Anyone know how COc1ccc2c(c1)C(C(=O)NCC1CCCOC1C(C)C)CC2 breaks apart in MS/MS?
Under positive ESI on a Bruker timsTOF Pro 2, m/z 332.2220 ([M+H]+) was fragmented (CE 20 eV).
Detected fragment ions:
+++ [above 30% of base peak] at m/z 147.081; 192.103; 332.222.
++ [5-30%] at m/z 141.129; 158.155; 176.108.
+ [below 5%] at m/z 123.118; 140.144; 204.103; 314.212.
